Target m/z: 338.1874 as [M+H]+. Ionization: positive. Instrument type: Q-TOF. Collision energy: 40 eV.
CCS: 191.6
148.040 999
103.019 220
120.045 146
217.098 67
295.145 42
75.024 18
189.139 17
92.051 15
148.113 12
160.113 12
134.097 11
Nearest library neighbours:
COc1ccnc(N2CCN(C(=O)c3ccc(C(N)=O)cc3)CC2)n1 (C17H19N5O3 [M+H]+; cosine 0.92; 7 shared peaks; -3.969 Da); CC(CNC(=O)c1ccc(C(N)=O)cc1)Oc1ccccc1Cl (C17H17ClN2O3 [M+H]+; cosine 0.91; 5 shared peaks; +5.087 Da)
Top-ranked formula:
C20H23N3O2
Formula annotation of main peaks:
295.145 C18H19N2O2+, 217.098 C12H13N2O2+, 148.040 C8H6NO2+, 120.045 C7H6NO+, 103.019 C7H3O+
Q: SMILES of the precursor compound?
c1(C(N)=O)ccc(C(=O)N2CCN(c3cccc(C)c3C)CC2)cc1
